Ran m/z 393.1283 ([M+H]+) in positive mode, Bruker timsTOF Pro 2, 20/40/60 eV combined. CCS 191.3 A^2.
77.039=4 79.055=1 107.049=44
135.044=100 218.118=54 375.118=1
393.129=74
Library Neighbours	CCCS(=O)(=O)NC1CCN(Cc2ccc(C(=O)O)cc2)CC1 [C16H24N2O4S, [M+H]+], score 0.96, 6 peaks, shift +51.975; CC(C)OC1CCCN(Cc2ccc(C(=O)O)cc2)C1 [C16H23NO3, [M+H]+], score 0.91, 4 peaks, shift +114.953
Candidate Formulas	C19H21FN2O4S (+1.1 ppm), C19H18F2N2O5 (+6.7 ppm), C15H23F2N4O2PS (-9.5 ppm); 160 CHNOPSFCl formulas within 10 ppm
Formula	C19H21FN2O4S
Precursor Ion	C19H22FN2O4S+
Groups	carboxylic acid, tertiary amine, sulfonamide, benzene ring, piperidine, aryl fluoride
Smiles	O=C(O)c1ccc(CN2CCC(NS(=O)(=O)c3ccc(F)cc3)CC2)cc1
